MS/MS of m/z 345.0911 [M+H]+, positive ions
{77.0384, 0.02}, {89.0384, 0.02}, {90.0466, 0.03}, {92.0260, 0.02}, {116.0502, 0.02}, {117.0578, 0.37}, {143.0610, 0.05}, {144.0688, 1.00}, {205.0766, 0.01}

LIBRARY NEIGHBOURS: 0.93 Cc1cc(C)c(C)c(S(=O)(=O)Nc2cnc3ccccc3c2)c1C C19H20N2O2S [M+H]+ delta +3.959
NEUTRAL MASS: 344.0831
FORMULA: C17H16N2O4S
FRAGMENTS: 144.0688 C9H8N2+, 143.0610 C9H7N2+
DIAGNOSTIC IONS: 77.0384 = phenyl
SMILES: COc1ccc(OC)c(S(=O)(=O)Nc2cccc3cccnc23)c1
INSTRUMENT: Bruker timsTOF Pro 2
COLLISION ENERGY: 60 eV
CCS: 174.1
